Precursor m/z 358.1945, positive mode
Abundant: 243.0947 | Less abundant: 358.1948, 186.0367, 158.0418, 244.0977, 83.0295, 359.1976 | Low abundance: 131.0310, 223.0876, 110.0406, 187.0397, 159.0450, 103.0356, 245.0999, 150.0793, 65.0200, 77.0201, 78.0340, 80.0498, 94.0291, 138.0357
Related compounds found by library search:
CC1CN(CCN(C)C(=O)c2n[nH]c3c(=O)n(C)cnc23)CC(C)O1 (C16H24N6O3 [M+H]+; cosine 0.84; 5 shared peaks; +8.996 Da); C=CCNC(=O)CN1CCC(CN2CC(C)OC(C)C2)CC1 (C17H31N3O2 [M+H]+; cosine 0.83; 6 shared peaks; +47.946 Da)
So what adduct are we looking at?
[M+H]+
Assigned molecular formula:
C17H25F2N3O3
Propose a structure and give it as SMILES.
c1cc(C(=O)N(C)CCN2CC(C)OC(C)C2)cc(OCC(F)F)n1
Instrument:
Bruker timsTOF Pro 2
Energy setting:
stepped 20/40/60 eV
Collision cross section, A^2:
191.3
